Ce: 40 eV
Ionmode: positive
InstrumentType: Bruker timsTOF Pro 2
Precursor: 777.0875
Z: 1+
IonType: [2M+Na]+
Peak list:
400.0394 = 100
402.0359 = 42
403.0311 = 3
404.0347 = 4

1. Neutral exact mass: 377.0489
2. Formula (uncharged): C18H16ClNO4S
